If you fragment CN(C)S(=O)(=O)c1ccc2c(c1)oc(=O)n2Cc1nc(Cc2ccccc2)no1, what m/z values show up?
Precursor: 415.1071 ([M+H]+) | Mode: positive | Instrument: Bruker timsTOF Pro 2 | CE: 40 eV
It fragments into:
91.0552 / 95, 153.0704 / 39, 165.0704 / 20, 180.0816 / 81, 181.0654 / 13, 191.0740 / 14, 192.0812 / 15, 207.0921 / 12, 224.0707 / 100, 250.0975 / 16, 288.0329 / 15, 322.0818 / 25
